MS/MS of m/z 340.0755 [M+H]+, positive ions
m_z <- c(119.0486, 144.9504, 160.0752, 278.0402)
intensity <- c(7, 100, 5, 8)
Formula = C16H18ClNO3S
Precursor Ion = C16H19ClNO3S+
Smiles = Cc1ccc(C(CNC(=O)c2ccc(Cl)s2)OCCO)cc1
Instrument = Orbitrap ID-X
Collision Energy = 30% (normalized)
